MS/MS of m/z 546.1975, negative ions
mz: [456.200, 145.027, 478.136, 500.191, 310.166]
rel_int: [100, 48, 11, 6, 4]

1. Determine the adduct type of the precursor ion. [M+HCOO]-
2. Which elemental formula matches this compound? C25H26F3N5O3
3. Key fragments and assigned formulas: 500.191 C25H25F3N5O3-; 456.200 C24H25F3N5O-
4. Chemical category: Benzene and substituted derivatives / Anilides
5. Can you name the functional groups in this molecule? carboxylic acid, amide, benzene ring, pyrimidine, trifluoromethyl
6. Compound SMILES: C(C(=O)O)c1c(N(C)C)nc(Cc2ccc(NC(=O)c3ccc(C(F)(F)F)cc3)cc2)nc1N(C)C
7. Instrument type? Orbitrap ID-X, MSn scans merged into one pseudo-MS2
8. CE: merged NCE 15/20/40/60
